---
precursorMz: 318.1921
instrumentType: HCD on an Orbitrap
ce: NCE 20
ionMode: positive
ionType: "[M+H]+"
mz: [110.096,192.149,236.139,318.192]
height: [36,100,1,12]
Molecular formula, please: C16H23N5O2
Main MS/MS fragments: 192.149 C11H18N3+; 110.096 C7H12N+
Enter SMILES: COc1cnc(OC2CCN(CCn3cc(C)cn3)CC2)nc1
